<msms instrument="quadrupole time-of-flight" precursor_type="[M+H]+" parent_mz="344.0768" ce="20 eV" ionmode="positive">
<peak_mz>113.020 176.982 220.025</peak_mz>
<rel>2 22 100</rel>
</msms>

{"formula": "C15H15F2NO4S", "fragments": "220.025 C8H8F2NO2S+; 176.982 C6H3F2O2S+", "rdbe": "8", "smiles": "COc1ccccc1OCCNS(=O)(=O)c1cc(F)cc(F)c1"}
